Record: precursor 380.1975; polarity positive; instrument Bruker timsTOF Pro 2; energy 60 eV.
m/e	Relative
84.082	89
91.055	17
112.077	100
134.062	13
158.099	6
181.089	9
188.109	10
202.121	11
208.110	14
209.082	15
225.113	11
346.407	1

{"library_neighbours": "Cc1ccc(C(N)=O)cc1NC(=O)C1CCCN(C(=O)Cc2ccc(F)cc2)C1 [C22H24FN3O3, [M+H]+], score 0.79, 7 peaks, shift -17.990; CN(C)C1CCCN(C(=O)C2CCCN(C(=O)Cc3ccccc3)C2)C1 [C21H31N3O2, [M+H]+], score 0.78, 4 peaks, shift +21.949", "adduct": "[M+H]+", "candidate_formulas": "C22H25N3O3 (+1.7 ppm), C19H32ClF2NS (-2.6 ppm), C12H23F6N7 (-4.5 ppm), C22H28ClF2N (+6.3 ppm); 59 CHNOPSFCl formulas within 10 ppm", "formula": "C22H25N3O3", "smiles": "Cc1ccc(C(N)=O)cc1NC(=O)C1CCCN(C(=O)Cc2ccccc2)C1", "name": "N-(5-carbamoyl-2-methylphenyl)-1-(2-phenylacetyl)piperidine-3-carboxamide"}
